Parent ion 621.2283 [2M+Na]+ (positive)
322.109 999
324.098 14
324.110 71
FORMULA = C14H21NO4S
FRAGMENTS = 322.109 C14H21NNaO4S+
INSTRUMENT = Bruker timsTOF Pro 2
COLLISION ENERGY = 20/40/60 eV combined
CCS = 244.5
